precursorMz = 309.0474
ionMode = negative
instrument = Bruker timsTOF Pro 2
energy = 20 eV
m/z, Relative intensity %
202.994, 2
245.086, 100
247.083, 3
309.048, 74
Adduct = [M-H]-
Formula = C14H15ClN2O2S
Smiles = Cc1cc(S(=O)(=O)Nc2ncccc2C)c(C)cc1Cl
